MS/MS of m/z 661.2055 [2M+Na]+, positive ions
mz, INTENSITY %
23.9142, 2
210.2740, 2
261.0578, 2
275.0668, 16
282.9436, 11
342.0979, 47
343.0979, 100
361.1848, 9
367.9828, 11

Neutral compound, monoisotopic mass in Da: 319.1088
Molecular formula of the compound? C16H18ClN3O2
Which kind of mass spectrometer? Bruker timsTOF Pro 2
Collision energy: 60 eV
Collision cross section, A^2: 249.5
